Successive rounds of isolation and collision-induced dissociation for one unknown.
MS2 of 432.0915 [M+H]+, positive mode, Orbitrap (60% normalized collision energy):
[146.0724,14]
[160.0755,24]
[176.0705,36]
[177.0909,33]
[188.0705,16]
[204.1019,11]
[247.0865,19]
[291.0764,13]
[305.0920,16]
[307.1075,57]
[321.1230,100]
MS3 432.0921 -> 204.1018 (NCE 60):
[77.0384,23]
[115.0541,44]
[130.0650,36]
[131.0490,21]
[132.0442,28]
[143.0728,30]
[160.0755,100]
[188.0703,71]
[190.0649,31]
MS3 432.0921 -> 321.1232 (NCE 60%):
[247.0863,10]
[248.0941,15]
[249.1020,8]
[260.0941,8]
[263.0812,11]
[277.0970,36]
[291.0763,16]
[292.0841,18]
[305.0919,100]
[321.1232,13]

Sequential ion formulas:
C20H23BrN3O3+ -(C8H9BrN2O)-> C12H14NO2+
C20H23BrN3O3+ -(CH6BrN)-> C19H17N2O3+
1. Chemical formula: C20H22BrN3O3
2. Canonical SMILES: CNC(=O)N1N=C(c2ccc(Br)cc2)c2cc(OC)c(OC)cc2CC1C
3. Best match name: (R)-1-(4-Bromophenyl)-7,8-dimethoxy-N,4-dimethyl-4,5-dihydro-3H-benzo[d][1,2]diazepine-3-carboxamide
